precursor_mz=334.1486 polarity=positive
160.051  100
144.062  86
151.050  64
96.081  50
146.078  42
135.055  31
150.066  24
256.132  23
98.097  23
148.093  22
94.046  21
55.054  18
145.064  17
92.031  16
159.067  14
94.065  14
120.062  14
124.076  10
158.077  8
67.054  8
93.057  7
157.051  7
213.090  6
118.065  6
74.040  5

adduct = [M+H]+
neutral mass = 333.1401
formula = C16H17F2N5O
fragments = 256.132 C14H16N4O+; 150.066 C7H8N3O+; 148.093 C7H12F2N+; 146.078 C7H10F2N+; 135.055 C7H7N2O+; 98.097 C6H12N+; 96.081 C6H10N+; 94.046 C3H6F2N+
smiles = FC(F)CN1CCC(c2nc(-c3ccn4cncc4c3)no2)CC1
instrument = Orbitrap ID-X
collision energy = NCE 60
